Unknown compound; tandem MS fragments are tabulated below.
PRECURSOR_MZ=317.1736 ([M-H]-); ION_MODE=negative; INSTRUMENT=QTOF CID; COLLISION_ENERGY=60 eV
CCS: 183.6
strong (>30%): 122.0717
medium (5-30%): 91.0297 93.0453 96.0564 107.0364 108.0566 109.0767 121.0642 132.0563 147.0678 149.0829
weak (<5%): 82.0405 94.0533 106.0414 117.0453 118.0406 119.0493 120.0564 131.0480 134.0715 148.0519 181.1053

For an [M-H]- ion, the uncharged species has mass 317.1736 + 1.0073 = 318.1809 Da.
Accurate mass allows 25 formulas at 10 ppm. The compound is C15H22N6O2 (+1.4 ppm, 8 rings plus double bonds).
Here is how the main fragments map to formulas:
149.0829 C7H9N4-, loss of C8H12N2O2
132.0563 C7H6N3-, loss of C8H15N3O2
122.0717 C6H8N3-, loss of C9H13N3O2
109.0767 C6H9N2-, loss of C9H12N4O2
108.0566 C5H6N3-, loss of C10H15N3O2
107.0364 C4H3N4-, loss of C11H18N2O2
91.0297 C5H3N2-, loss of C10H18N4O2
Annotation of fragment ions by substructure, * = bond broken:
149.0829 *C1CC(c2nc(C)n[nH]2)N(*)C1
109.0767 *c1cc(C(C)C)[nH]n1
108.0566 *CC(*)c1nc(C)n[nH]1
Structure: c1(C(C)C)cc(C(=O)N2CC(OC)CC2c2nc(C)n[nH]2)n[nH]1 (C15H22N6O2).
